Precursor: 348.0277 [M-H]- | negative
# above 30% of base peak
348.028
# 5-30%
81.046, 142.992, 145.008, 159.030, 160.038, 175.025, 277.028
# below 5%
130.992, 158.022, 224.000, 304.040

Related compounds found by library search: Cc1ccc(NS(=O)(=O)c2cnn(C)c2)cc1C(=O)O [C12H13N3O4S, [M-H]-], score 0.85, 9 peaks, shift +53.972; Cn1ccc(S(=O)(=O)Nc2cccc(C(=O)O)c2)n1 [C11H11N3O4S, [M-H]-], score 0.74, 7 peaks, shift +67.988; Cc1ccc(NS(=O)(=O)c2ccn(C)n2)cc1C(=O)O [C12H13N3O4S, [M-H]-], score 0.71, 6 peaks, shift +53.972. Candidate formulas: C12H10F3N3O4S (+1.6 ppm), C10H7N9O4S (+2.3 ppm), C17H13ClFNO2S (+2.9 ppm), C14H12Cl2F3N3 (-3.0 ppm), C12H14Cl2FN5S (+5.4 ppm); 118 CHNOPSFCl formulas within 10 ppm. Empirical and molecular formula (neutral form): C12H10F3N3O4S. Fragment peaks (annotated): 304.040 C11H9F3N3O2S-; 160.038 C7H5F3N-; 158.022 C7H3F3N-; 145.008 C4H5N2O2S-; 142.992 C4H3N2O2S-; 130.992 C3H3N2O2S-; 81.046 C4H5N2-. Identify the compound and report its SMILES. Cn1cc(S(=O)(=O)Nc2cc(C(=O)O)cc(C(F)(F)F)c2)cn1. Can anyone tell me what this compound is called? 3-(1-methyl-1H-pyrazole-4-sulfonamido)-5-(trifluoromethyl)benzoic acid. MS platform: Bruker timsTOF Pro 2. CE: 20/40/60 eV combined. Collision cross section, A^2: 170.6.
